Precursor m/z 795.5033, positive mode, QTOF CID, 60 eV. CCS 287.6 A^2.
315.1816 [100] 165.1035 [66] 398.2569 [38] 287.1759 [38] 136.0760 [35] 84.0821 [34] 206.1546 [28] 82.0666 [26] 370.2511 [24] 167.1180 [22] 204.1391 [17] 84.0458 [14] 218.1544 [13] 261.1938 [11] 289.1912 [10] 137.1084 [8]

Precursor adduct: [2M+H]+. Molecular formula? C22H31N5O2. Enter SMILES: Cc1c(C(=O)N2CCC(OCCCc3ccccc3)C2)nnn1C1CCNCC1.
